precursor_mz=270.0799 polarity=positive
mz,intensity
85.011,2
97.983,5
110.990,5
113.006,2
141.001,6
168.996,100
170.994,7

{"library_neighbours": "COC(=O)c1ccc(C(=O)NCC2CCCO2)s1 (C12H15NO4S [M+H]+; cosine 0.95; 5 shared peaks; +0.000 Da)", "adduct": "[M+H]+", "neutral_mass": "269.0722", "candidate_formulas": "C12H15NO4S (+1.7 ppm), C8H8F5N5 (+9.8 ppm), C12H12FNO5 (+9.9 ppm); 23 CHNOPSFCl formulas within 10 ppm", "formula": "C12H15NO4S", "precursor_ion": "C12H16NO4S+", "smiles": "COC(=O)c1ccc(C(=O)NC2CCOC2C)s1", "instrument": "Bruker timsTOF Pro 2", "collision_energy": "40 eV", "ccs": "158.3"}
